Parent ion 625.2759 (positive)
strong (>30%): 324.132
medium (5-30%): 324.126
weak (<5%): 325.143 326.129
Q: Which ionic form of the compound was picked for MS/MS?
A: [2M+Na]+
Q: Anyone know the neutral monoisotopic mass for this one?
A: 301.1426
Q: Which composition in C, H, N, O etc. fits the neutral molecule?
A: C16H19N3O3
Q: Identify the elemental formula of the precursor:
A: C32H38N6NaO6+
Q: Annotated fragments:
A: 324.132 C16H19N3NaO3+
Q: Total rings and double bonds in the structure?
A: 9
Q: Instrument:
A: Bruker timsTOF Pro 2
Q: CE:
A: 40 eV
Q: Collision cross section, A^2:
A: 249.6
